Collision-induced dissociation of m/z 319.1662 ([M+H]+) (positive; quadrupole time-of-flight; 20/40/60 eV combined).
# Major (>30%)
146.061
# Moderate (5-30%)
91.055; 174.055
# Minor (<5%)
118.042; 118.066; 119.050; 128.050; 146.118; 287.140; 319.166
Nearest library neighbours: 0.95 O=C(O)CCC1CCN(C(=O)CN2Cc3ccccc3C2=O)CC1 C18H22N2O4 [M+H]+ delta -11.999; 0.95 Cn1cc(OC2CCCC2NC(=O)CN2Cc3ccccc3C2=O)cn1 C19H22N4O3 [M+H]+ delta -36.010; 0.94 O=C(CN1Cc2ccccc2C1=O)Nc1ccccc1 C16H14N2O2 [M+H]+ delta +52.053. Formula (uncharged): C17H22N2O4. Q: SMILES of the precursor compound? COCCC1COCCN1C(=O)CN1Cc2ccccc2C1=O.
